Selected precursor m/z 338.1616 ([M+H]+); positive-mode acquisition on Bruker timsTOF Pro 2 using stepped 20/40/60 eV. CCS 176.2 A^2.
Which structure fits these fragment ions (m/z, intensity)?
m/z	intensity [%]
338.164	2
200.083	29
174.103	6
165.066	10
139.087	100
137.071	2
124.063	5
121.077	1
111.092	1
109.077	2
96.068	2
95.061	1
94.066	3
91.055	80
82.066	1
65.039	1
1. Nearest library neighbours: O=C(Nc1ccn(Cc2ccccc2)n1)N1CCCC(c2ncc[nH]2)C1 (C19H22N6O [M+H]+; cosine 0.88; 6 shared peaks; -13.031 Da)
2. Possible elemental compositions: C9H21FN9O2P (+1.0 ppm), C18H19N5O2 (+1.3 ppm), C11H24FN7S2 (+7.3 ppm), C15H23N5O2S (-8.7 ppm); 38 CHNOPSFCl formulas within 10 ppm
3. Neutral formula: C18H19N5O2
4. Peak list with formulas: 200.083 C11H10N3O+, 139.087 C7H11N2O+, 91.055 C7H7+
5. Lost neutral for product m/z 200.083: C7H10N2O
6. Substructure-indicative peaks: 91.055 = benzyl/tropylium
7. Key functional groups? urea, benzene ring, pyridine, pyrazole
8. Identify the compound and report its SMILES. n1(Cc2ccccc2)ccc(NC(=O)Nc2c(C)ccn(C)c2=O)n1
